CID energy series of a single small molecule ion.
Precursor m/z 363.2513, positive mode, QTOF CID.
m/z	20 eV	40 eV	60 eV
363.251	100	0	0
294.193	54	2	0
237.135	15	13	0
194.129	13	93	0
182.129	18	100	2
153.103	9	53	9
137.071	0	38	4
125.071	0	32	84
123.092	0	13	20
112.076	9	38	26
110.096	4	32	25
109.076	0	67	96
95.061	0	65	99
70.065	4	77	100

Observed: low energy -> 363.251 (C18H31N6O2+) base peak; high energy -> 70.065 (C4H8N+) base peak.
1. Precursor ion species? [M+H]+
2. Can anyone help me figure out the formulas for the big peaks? 294.193 C14H24N5O2+; 237.135 C11H17N4O2+; 194.129 C10H16N3O+; 182.129 C9H16N3O+; 153.103 C8H13N2O+; 137.071 C7H9N2O+; 125.071 C6H9N2O+; 123.092 C7H11N2+
3. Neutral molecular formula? C18H30N6O2
4. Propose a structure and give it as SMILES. CN1CCOC(CNC(=O)NCC2CCN2C2CC2)C1c1cnn(C)c1
